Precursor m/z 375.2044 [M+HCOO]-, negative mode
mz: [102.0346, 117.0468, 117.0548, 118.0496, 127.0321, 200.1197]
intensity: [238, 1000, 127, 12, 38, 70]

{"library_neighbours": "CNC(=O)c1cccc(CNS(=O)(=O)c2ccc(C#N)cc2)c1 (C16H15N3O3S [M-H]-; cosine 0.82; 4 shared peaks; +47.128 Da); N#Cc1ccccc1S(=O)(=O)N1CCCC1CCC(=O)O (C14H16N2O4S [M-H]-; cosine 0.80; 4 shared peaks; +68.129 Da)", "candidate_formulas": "C18H26N4O2 (+1.9 ppm), C18H34OS2 (+3.3 ppm), C12H28F2N4O4 (-5.0 ppm); 19 CHNOPSFCl formulas within 10 ppm", "formula": "C18H26N4O2", "fragments": "200.1197 C12H14N3-; 127.0321 C8H3N2-; 117.0468 C7H5N2-; 102.0346 C7H4N-", "groups": "alcohol; aniline nitrogen; nitrile; urea; benzene ring; piperidine", "name": "1-[1-(2-cyanophenyl)piperidin-3-yl]-3-[(2S)-1-hydroxy-3-methylbutan-2-yl]urea", "smiles": "C(#N)c1ccccc1N1CCCC(NC(=O)NC(CO)C(C)C)C1", "instrument": "Bruker timsTOF Pro 2", "collision_energy": "60 eV", "ccs": "195.2"}
